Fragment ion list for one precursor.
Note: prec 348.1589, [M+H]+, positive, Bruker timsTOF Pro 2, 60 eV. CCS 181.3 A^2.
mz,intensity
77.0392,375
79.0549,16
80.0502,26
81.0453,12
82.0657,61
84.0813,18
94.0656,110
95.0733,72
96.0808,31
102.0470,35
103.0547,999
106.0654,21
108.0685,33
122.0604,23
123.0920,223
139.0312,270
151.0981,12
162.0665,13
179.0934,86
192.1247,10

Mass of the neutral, [M+H]+ basis: 348.1589 - 1.0073 = 347.1516 Da
formula_candidates=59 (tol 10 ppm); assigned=C17H22ClN5O; error=+1.0 ppm; rdbe=9
Working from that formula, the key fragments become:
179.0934 C8H11N4O+, loss of C9H12ClN
139.0312 C8H8Cl+, loss of C9H15N5O
103.0547 C8H7+, loss of C9H16ClN5O
95.0733 C6H9N+, loss of C11H14ClN4O
77.0392 C6H5+, loss of C11H18ClN5O; phenyl
Annotation: CNC(=O)c1nc(C2CCN(C(C)c3ccccc3Cl)CC2)n[nH]1, C17H22ClN5O
